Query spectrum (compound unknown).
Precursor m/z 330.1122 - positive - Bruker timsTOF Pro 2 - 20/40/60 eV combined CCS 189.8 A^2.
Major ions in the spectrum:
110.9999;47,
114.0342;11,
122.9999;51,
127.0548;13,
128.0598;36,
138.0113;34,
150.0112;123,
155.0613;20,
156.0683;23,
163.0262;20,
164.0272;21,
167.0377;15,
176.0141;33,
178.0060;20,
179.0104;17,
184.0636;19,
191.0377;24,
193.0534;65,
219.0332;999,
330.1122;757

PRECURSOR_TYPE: [M+H]+. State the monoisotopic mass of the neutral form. 329.1043. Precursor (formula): C16H17ClN5O+. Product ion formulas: 219.0332 C11H8ClN2O+; 193.0534 C10H10ClN2+; 110.9999 C6H4Cl+. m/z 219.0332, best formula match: C11H8ClN2O+. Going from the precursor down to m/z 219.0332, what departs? C5H9N3. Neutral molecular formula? C16H16ClN5O. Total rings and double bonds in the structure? 11. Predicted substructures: amide, benzene ring, pyrazole, aryl chloride. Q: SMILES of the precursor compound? CCn1cc(NC(=O)c2cn(-c3ccc(Cl)cc3)nc2C)cn1. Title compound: 1-(4-chlorophenyl)-N-(1-ethyl-1H-pyrazol-4-yl)-3-methyl-1H-pyrazole-4-carboxamide.
